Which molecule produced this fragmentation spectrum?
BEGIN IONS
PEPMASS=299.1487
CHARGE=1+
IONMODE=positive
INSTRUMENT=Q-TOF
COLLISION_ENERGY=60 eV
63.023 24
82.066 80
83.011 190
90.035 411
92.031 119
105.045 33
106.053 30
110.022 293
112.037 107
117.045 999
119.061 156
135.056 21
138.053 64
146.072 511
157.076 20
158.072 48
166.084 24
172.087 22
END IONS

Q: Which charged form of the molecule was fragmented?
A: [M+H]+
Q: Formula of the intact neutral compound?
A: C14H17F3N4
Q: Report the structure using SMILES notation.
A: Cc1nc(NCC2CCN(CC(F)(F)F)C2)ccc1C#N
Q: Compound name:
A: 2-methyl-6-({[1-(2,2,2-trifluoroethyl)pyrrolidin-3-yl]methyl}amino)pyridine-3-carbonitrile
